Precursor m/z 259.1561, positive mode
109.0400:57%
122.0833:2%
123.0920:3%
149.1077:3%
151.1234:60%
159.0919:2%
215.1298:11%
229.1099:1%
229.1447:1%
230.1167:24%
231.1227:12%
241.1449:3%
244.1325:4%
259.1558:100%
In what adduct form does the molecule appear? [M+H]+
Theoretical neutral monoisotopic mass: 258.1481
Assigned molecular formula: C14H18N4O
Tentative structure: O=C(Nc1cccc(N(C)CC)c1)c1cc(C)n[nH]1
Instrument: Bruker timsTOF Pro 2
Collision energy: 20 eV
CCS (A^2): 166.4
